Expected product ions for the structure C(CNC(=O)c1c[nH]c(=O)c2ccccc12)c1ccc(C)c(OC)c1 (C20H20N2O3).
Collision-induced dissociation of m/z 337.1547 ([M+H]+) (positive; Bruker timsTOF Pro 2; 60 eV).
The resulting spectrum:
89.039 999
144.045 680
172.040 542
91.055 324
116.052 224
117.034 181
117.070 157
134.073 149
119.086 131
149.097 131
115.055 114
133.066 64
